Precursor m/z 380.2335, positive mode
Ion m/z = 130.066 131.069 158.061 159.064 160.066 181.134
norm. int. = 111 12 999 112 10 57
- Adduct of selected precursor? [M+H]+
- Give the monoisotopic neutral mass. 379.2260
- Candidate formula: C23H29N3O2
- In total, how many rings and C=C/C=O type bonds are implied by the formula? 11
- What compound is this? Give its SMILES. Cn1ccc2ccc(C(=O)N3CCC(C4CCN(C(=O)C5CC5)CC4)C3)cc21
- Instrument: Bruker timsTOF Pro 2
- Which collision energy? 40 eV
- Collision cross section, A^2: 196.3
